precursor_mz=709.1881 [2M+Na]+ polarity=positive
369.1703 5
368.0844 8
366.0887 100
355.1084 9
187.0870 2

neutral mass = 343.0991
formula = C17H17N3O3S
precursor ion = C34H34N6NaO6S2+
rdbe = 11
smiles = O=C(NCCS(=O)(=O)Nc1ccccc1)c1cccc2cc[nH]c12
name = N-[2-(phenylsulfamoyl)ethyl]-1H-indole-7-carboxamide
instrument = Bruker timsTOF Pro 2
collision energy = stepped 20/40/60 eV
ccs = 251.9
